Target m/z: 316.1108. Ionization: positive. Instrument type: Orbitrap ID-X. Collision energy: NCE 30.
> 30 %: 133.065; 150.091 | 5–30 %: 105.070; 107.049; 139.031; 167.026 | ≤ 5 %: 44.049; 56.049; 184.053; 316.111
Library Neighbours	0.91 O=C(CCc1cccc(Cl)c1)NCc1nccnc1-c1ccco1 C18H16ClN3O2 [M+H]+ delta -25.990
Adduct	[M+H]+
Formula	C18H18ClNO2
Fragments	167.026 C9H8ClO+, 150.091 C9H12NO+, 139.031 C8H8Cl+, 133.065 C9H9O+, 107.049 C7H7O+, 105.070 C8H9+, 56.049 C3H6N+, 44.049 C2H6N+
Smiles	O=C(CCc1cccc(Cl)c1)NCC1COc2ccccc21
